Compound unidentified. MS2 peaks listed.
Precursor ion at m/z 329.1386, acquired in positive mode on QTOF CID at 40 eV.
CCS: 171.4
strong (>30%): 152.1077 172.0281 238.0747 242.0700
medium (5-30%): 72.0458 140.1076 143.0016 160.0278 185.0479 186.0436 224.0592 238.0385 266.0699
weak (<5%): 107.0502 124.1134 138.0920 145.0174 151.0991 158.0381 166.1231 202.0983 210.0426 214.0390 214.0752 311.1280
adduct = [M+H]+
neutral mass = 328.1302
precursor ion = C14H22ClN4O3+
formula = C14H21ClN4O3
smiles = COc1ncc(Cl)c(N2CCCC(O)(CC(=O)N(C)C)C2)n1
